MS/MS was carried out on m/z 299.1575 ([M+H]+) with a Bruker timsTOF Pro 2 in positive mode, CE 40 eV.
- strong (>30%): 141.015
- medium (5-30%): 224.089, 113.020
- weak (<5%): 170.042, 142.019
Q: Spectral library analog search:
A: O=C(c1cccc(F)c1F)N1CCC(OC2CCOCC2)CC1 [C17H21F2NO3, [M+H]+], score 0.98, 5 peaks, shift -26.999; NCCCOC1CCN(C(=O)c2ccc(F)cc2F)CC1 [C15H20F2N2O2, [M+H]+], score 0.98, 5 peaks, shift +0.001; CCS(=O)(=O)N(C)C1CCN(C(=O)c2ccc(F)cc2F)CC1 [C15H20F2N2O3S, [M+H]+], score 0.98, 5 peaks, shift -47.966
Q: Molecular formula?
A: C15H20F2N2O2
Q: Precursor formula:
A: C15H21F2N2O2+
Q: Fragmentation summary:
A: 224.089 C12H12F2NO+, 141.015 C7H3F2O+, 113.020 C6H3F2+
Q: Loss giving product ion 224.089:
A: C3H9NO
Q: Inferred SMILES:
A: O=C(c1ccc(F)c(F)c1)N1CCC(OCCCN)CC1
Q: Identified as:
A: 3-{[1-(3,4-difluorobenzoyl)piperidin-4-yl]oxy}propan-1-amine
